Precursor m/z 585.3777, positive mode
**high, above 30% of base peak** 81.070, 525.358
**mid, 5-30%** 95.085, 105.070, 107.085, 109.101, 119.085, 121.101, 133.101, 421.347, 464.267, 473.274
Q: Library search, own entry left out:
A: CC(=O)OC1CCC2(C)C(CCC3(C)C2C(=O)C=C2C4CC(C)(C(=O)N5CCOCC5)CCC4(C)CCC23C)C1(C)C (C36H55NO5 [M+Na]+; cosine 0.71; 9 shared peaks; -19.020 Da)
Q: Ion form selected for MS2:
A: [M+H-2H2O]+
Q: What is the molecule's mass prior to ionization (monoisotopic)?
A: 620.3924
Q: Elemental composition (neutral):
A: C35H56O9
Q: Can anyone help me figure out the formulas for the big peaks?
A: 525.358 C33H49O5+; 421.347 C30H45O+; 81.070 C6H9+
Q: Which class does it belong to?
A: Triterpenoids
Q: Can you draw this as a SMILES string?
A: C=C(C)C(O)CCC(C)(O)C1(O)CCC2(C)C1C(OC(C)=O)CC1C3(C)CCC(OC(=O)CC(=O)O)C(C)(C)C3CCC12C
Q: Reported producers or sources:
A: Betula pendula
Q: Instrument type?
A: Orbitrap ID-X
Q: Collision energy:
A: NCE 15/20/60 merged
